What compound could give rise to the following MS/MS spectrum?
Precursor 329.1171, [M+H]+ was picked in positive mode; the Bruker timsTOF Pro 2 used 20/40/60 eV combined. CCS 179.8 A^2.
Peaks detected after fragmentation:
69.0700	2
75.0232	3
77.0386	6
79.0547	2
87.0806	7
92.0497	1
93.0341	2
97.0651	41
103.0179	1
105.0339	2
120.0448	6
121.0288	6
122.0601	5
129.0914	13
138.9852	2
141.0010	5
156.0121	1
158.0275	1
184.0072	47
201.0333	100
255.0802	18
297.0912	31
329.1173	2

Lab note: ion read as [M+H]+, so M = 329.1171 - 1.0073 = 328.1098 Da.
Accurate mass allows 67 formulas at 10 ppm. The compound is C14H20N2O5S (+1.6 ppm, 6 rings plus double bonds).
Assigned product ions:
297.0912 C13H17N2O4S+, loss of methanol (CH4O)
255.0802 C11H15N2O3S+, loss of C3H6O2
201.0333 C7H9N2O3S+, loss of C7H12O2
184.0072 C7H6NO3S+, loss of C7H15NO2
129.0914 C7H13O2+, loss of C7H8N2O3S
120.0448 C7H6NO+, loss of C7H15NO4S
97.0651 C6H9O+, loss of C8H12N2O4S
87.0806 C5H11O+, loss of C9H10N2O4S
77.0386 C6H5+, loss of C8H16N2O5S; phenyl
Fragment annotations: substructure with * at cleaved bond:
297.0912 *C(=O)CC(C)(CC)NC(=O)c1ccc(S(N)(=O)=O)cc1
255.0802 *C(C)(CC)NC(=O)c1ccc(S(N)(=O)=O)cc1
201.0333 *NC(=O)c1ccc(S(N)(=O)=O)cc1
184.0072 *C(=O)c1ccc(S(N)(=O)=O)cc1
Conclusion: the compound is CCC(C)(CC(=O)OC)NC(=O)c1ccc(S(N)(=O)=O)cc1, formula C14H20N2O5S.
